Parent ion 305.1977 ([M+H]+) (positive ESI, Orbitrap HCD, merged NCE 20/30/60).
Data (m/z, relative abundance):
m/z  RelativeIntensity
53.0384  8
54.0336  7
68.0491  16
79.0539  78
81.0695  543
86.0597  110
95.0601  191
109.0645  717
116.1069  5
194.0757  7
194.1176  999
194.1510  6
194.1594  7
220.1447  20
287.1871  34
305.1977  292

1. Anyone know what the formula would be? C16H24N4O2
2. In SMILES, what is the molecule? Cn1cnc(CNC(=O)C2CCCCC2N2CCCC2=O)c1
3. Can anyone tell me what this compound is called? rac-(1R,2S)-N-[(1-methyl-1H-imidazol-4-yl)methyl]-2-(2-oxopyrrolidin-1-yl)cyclohexane-1-carboxamide
